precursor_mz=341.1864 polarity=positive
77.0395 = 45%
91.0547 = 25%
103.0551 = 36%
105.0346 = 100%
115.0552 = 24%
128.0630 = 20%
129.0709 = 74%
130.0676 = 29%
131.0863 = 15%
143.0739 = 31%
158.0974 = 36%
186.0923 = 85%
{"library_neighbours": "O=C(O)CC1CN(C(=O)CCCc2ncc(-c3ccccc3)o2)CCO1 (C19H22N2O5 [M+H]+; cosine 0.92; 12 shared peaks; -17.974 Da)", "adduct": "[M+H]+", "formula": "C20H24N2O3", "fragments": "186.0923 C12H12NO+, 158.0974 C11H12N+, 143.0739 C10H9N+, 130.0676 C9H8N+, 105.0346 C7H5O+, 91.0547 C7H7+, 77.0395 C6H5+", "rdbe": "10", "smiles": "O=C(CCCc1ncc(-c2ccccc2)o1)N1CCC2(CCOC2)C1", "instrument": "Bruker timsTOF Pro 2", "collision_energy": "60 eV", "ccs": "190.2"}
